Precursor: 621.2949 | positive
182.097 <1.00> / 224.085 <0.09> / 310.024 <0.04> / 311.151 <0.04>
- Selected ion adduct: [2M+H]+
- Best-fit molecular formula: C17H18N4O2
- Please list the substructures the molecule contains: amide; urea; benzene ring; indole
- Output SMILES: O=C1NCC(C(=O)N2CC=C(c3c[nH]c4ccccc34)CC2)N1
- Instrument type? Bruker timsTOF Pro 2
- CE: 40 eV
- CCS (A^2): 235.8
